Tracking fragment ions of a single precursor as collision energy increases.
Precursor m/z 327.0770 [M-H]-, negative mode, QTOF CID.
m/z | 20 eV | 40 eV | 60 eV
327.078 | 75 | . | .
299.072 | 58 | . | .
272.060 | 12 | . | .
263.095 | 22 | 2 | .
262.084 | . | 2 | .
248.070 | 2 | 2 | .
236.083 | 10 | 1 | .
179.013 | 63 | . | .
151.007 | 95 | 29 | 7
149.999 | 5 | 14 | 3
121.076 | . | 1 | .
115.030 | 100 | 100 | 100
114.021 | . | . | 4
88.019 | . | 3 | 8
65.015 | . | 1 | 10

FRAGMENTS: 179.013 C7H4ClN4-, 115.030 C7H3N2-
FORMULA: C15H13ClN6O
SMILES: Cc1ccc(NC(=O)c2ccc(-n3cnnn3)cc2Cl)c(C)n1
